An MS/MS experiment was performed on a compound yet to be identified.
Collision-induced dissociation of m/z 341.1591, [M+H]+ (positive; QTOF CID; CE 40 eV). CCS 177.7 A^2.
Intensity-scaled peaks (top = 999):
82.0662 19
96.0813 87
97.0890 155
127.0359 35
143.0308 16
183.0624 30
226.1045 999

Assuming [M+H]+, subtracting the adduct gives 341.1591 - 1.0073 = 340.1518 Da for the neutral.
50 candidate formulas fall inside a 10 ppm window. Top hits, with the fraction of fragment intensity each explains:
C16H19F3N4O +2.1 ppm, 100%
C14H16N10O +2.8 ppm, 100%
C14H24N6S2 +4.2 ppm, 100%
C18H20N4O3 -5.0 ppm, 100%
Both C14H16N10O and C16H19F3N4O rationalize the MS/MS pattern to the same extent, and the correct formula is C16H19F3N4O (+2.1 ppm, RDBE 8).
Consistent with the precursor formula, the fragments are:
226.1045 C12H14F2NO+, loss of C4H6FN3
127.0359 C7H5F2+, loss of C9H15FN4O
97.0890 C6H11N+, loss of C10H9F3N3O
96.0813 C6H10N+, loss of C10H10F3N3O
Bond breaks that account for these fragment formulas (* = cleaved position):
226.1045 *CN1CCC(Oc2ccc(F)cc2F)CC1
97.0890 *CN1CCC(*)CC1
96.0813 *CN1CCC(*)CC1
Assigned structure FCCn1ncnc1CN1CCC(Oc2ccc(F)cc2F)CC1; molecular formula C16H19F3N4O.
